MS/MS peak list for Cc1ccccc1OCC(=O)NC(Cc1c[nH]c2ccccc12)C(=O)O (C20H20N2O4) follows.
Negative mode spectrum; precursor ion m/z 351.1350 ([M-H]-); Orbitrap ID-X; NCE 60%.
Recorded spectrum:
157.076: 3
142.065: 4
130.065: 2
116.050: 11
114.019: 4
107.049: 100
106.065: 5
84.008: 2
74.024: 4
72.008: 4
41.998: 4
